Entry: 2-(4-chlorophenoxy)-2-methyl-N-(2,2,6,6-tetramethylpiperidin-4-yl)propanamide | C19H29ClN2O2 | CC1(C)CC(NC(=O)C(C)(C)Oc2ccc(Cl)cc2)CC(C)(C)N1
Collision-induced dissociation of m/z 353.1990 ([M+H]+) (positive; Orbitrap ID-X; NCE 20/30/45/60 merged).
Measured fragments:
(353.199 1000), (58.065 883), (280.110 645), (169.041 551), (123.116 544), (84.080 525), (81.070 283), (141.010 133), (226.204 103), (129.010 97), (336.172 93), (209.177 58), (95.085 54), (57.070 43), (86.060 36), (124.112 36)
